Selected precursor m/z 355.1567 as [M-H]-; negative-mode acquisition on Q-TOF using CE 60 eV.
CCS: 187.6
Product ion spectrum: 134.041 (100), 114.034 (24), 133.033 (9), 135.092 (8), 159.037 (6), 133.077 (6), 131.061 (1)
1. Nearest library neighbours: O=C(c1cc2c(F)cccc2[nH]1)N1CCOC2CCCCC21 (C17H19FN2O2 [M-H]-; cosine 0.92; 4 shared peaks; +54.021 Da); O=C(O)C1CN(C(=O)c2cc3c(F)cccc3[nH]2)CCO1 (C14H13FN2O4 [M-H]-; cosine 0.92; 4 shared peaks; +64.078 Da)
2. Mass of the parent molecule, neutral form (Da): 356.1649
3. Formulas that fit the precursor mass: C19H21FN4O2 (-2.5 ppm), C13H27Cl2FN6 (-5.2 ppm), C18H26ClFN2O2 (-7.6 ppm); 62 CHNOPSFCl formulas within 10 ppm
4. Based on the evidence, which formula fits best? C19H21FN4O2
5. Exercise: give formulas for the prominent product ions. 159.037 C9H4FN2-, 135.092 C8H11N2-, 134.041 C8H5FN-, 133.077 C8H9N2-, 133.033 C8H4FN-, 114.034 C8H4N-
6. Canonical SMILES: COC1CC(c2nc(C)c(C)[nH]2)N(C(=O)c2cc3c(F)cccc3[nH]2)C1
